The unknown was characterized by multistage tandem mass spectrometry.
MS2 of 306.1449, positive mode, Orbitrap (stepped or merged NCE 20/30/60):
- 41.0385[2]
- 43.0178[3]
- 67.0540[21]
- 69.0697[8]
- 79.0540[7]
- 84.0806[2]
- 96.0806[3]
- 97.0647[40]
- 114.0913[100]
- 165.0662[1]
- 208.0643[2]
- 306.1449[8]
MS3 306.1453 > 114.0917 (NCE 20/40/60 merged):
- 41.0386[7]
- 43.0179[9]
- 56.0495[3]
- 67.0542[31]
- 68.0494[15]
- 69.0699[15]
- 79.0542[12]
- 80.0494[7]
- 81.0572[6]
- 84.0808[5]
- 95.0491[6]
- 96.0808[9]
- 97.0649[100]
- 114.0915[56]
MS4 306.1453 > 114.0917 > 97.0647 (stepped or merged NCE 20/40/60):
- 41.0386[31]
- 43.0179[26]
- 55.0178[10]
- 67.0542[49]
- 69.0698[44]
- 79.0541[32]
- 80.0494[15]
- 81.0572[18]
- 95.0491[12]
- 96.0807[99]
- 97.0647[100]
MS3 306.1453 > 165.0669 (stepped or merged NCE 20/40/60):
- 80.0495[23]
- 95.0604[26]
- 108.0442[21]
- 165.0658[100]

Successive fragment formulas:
C15H20N3O4+ -(C9H8N2O3)-> C6H12NO+ -(H3N)-> C6H9O+
C15H20N3O4+ -(C7H11NO2)-> C8H9N2O2+
Give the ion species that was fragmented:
[M+H]+
State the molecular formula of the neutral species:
C15H19N3O4
Putative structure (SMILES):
NC(C(=O)Nc1ccc2c(c1)OCC(=O)N2)C1CCOCC1
